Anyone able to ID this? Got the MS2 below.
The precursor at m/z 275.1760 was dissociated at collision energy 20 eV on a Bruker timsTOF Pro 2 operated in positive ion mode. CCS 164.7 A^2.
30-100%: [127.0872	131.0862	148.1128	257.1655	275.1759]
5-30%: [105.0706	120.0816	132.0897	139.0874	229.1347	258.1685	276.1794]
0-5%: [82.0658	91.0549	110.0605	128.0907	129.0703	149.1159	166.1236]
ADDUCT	[M+H]+
FRAGMENTS	257.1655 C16H21N2O+; 148.1128 C10H14N+; 139.0874 C7H11N2O+; 131.0862 C10H11+; 127.0872 C6H11N2O+
FORMULA	C16H22N2O2
SMILES	CC(C)(C#N)CC(=O)NCC(CCO)c1ccccc1
